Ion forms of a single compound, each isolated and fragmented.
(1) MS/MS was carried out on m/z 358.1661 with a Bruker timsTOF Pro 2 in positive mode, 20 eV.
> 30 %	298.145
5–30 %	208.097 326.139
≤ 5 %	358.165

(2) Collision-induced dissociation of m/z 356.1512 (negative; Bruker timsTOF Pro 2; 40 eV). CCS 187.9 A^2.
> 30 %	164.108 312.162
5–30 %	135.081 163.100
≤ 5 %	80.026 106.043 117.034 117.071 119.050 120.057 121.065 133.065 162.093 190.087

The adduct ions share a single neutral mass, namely 357.1588 from 358.1661 as [M+H]+, 357.1585 from 356.1512 as [M-H]-.
Identify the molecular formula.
C20H23NO5
Assign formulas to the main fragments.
from the [M+H]+ precursor, 326.139 C19H20NO4+, 298.145 C18H20NO3+, 208.097 C11H14NO3+
What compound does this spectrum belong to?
2-{[1-(2-methoxy-2-phenylacetyl)piperidin-4-yl]methyl}furan-3-carboxylic acid
Inferred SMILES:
COC(C(=O)N1CCC(Cc2occc2C(=O)O)CC1)c1ccccc1
